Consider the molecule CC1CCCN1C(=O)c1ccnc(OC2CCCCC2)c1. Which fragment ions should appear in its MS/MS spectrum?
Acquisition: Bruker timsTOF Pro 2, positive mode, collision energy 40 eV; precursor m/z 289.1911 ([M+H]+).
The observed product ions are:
Major [> 30 %] at m/z 207.1135.
Moderate [5–30 %] at m/z 84.0813, 96.0451, 122.0245, 124.0401, 165.0670, 189.1034.
Minor [≤ 5 %] at m/z 112.0765, 137.0720, 139.0512, 151.0512.
